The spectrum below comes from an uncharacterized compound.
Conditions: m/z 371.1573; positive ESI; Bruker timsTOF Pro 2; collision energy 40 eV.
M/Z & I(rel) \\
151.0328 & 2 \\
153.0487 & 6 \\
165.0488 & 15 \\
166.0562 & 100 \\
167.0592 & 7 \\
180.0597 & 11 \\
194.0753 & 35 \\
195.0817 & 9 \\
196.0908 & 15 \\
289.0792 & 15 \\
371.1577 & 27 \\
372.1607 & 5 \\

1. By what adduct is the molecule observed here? [M+H]+
2. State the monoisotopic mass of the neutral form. 370.1497
3. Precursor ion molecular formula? C16H27N4O2S2+
4. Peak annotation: 196.0908 C9H14N3S+; 194.0753 C9H12N3S+; 166.0562 C8H10N2S+
5. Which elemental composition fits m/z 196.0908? C9H14N3S+
6. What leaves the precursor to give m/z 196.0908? C7H13NO2S
7. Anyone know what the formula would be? C16H26N4O2S2
8. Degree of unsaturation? 6
9. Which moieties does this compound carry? sulfonamide; imidazole; thiazole
10. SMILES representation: Cc1cn2c(CN(C)S(=O)(=O)N(C)C3CCCCC3)c(C)nc2s1
